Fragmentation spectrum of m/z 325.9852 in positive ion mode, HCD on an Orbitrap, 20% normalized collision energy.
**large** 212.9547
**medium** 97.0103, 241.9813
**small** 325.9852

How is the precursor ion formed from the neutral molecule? [M+H]+
Elemental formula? C13H12BrNO2S
Interpreted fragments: 241.9813 C9H9BrNO2+, 212.9547 C8H6BrO2+, 97.0103 C5H5S+
Name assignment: 5-bromo-2-methoxy-N-(2-thienylmethyl)benzamide
Report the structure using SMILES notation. COc1ccc(Br)cc1C(=O)NCc1cccs1
